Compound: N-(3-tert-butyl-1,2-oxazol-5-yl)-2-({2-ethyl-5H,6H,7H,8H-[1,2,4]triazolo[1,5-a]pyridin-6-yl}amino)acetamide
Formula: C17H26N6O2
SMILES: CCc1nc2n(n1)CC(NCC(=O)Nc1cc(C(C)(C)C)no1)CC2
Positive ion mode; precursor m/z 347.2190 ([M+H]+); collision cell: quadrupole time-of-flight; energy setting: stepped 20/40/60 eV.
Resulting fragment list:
{"peaks": [[347.220, 100, "C17H27N6O2+"], [150.103, 38, "C8H12N3+"], [179.130, 25, "C9H15N4+"], [224.152, 12, "C10H18N5O+"], [124.088, 7, "C6H10N3+"], [225.139, 6], [206.141, 6, "C10H16N5+"], [291.157, 4, "C13H19N6O2+"], [141.103, 3, "C7H13N2O+"]]}
